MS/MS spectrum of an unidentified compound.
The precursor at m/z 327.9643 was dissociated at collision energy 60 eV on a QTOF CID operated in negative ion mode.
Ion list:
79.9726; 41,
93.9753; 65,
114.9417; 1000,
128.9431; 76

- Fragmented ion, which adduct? [M-H]-
- Top-ranked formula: C10H13Cl2NO3S2
- Compound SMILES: C1CC1C(COC)NS(=O)(=O)c1cc(Cl)sc1Cl
